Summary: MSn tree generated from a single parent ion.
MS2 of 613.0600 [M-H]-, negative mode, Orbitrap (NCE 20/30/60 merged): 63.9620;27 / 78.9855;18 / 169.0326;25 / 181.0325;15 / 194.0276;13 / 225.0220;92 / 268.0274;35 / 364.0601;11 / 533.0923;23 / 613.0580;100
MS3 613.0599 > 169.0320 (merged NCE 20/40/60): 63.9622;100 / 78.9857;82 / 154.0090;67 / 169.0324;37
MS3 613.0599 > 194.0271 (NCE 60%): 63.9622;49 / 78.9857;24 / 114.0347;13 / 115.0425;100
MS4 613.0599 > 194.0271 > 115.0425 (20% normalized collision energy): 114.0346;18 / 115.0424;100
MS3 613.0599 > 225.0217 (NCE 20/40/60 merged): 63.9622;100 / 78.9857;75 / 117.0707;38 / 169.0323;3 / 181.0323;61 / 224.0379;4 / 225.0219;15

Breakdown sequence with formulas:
C29H23Cl2N2O7S- -(C21H14Cl2N2O5)-> C8H9O2S-
Formula: C29H24Cl2N2O7S
Class: Carboxylic acids and derivatives / Amino acids, peptides, and analogues
Name: Lifitegrast
Smiles: CS(=O)(=O)c1cccc(CC(NC(=O)c2c(Cl)cc3c(c2Cl)CCN(C(=O)c2ccc4ccoc4c2)C3)C(=O)O)c1
